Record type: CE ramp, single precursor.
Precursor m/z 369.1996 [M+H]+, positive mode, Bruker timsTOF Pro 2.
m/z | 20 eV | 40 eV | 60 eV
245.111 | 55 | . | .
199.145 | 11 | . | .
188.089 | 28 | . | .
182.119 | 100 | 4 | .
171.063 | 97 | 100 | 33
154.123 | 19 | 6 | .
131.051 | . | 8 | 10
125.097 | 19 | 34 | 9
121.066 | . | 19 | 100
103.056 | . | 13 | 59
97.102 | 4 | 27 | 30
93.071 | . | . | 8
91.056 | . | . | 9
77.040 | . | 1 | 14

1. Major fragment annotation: 245.111 C11H15F2N2O2+, 199.145 C10H19N2O2+, 188.089 C9H12F2NO+, 171.063 C9H9F2O+, 154.123 C9H16NO+, 125.097 C8H13O+, 97.102 C7H13+
2. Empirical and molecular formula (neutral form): C19H26F2N2O3
3. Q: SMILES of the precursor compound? c1ccc(OC(F)F)cc1C(C)NC(=O)CNC(=O)CC1CCCCC1
